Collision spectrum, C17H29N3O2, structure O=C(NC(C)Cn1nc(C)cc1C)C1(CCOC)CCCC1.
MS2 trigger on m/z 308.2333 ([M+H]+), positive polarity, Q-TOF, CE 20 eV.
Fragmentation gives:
95.086 ... 45 C7H11+ | 127.113 ... 31 C8H15O+ | 137.108 ... 13 C8H13N2+ | 155.107 ... 17 C9H15O2+ | 180.139 ... 11 C11H18NO+ | 212.165 ... 100 C12H22NO2+ | 276.207 ... 15 C16H26N3O+ | 308.234 ... 95 C17H30N3O2+
